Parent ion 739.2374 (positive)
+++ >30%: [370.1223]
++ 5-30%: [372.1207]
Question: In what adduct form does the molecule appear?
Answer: [2M+H]+
Question: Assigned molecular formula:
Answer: C19H19N3O3S
Question: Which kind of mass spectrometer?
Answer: Bruker timsTOF Pro 2
Question: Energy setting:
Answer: 20 eV
Question: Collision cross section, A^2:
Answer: 253.1
